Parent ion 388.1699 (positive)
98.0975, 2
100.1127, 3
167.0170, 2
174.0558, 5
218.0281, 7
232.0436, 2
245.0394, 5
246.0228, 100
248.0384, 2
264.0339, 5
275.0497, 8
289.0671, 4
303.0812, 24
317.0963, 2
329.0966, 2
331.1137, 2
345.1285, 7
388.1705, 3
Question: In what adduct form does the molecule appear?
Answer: [M+H]+
Question: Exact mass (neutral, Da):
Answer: 387.1617
Question: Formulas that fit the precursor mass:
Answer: C13H25N9OS2 (+0.7 ppm), C20H25N3O3S (+2.5 ppm), C16H25N3O8 (-4.0 ppm); 95 CHNOPSFCl formulas within 10 ppm
Question: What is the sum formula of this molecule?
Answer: C20H25N3O3S
Question: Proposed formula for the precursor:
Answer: C20H26N3O3S+
Question: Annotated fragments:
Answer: 345.1285 C18H21N2O3S+, 303.0812 C15H15N2O3S+, 275.0497 C13H11N2O3S+, 264.0339 C15H8N2OS+, 246.0228 C12H8NO3S+, 218.0281 C11H8NO2S+
Question: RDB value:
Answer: 10
Question: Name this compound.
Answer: 1-[2-(2,3-dihydro-1,4-benzodioxin-6-yl)-1,3-thiazole-4-carbonyl]-4-propyl-1,4-diazepane
Question: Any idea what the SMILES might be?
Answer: CCCN1CCCN(C(=O)c2csc(-c3ccc4c(c3)OCCO4)n2)CC1
Question: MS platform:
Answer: Bruker timsTOF Pro 2
Question: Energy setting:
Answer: 40 eV
Question: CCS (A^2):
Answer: 187.3
